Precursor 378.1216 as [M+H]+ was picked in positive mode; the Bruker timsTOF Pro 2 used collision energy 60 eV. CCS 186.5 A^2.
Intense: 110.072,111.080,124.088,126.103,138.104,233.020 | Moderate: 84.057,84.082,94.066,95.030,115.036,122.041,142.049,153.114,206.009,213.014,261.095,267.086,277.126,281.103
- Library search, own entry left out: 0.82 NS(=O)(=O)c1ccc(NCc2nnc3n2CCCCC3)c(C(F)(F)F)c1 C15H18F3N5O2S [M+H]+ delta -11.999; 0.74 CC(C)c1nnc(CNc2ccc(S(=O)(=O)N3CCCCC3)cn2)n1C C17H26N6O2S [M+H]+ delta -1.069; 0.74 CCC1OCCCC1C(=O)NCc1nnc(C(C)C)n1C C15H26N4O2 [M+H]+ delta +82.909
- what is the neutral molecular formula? C14H18F3N5O2S
- Peak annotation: 277.126 C14H15F2N4+, 213.014 C8H6FN2O2S+, 206.009 C7H6F2NO2S+, 126.103 C6H12N3+, 84.057 C3H6N3+
- Structure, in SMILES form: CC(C)c1nnc(CNc2ccc(S(N)(=O)=O)cc2C(F)(F)F)n1C
- Substance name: 4-({[4-methyl-5-(propan-2-yl)-4H-1,2,4-triazol-3-yl]methyl}amino)-3-(trifluoromethyl)benzene-1-sulfonamide
